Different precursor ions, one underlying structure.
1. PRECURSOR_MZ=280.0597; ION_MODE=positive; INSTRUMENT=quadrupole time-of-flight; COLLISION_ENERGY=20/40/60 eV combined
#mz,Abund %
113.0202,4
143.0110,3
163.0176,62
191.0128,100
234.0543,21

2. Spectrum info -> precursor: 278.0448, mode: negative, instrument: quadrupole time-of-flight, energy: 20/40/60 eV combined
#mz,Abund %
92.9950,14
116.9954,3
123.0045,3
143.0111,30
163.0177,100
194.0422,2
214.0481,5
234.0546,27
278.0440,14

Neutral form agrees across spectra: 279.0524 from 280.0597 as [M+H]+; 279.0521 from 278.0448 as [M-H]-.
{"formula": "C11H9F4NO3", "fragments": "from the [M-H]- precursor, 234.0546 C10H8F4NO-, 214.0481 C10H7F3NO-, 163.0177 C7H3F4-, 143.0111 C7H2F3-", "smiles": "CC(NC(=O)c1cc(F)cc(C(F)(F)F)c1)C(=O)O"}
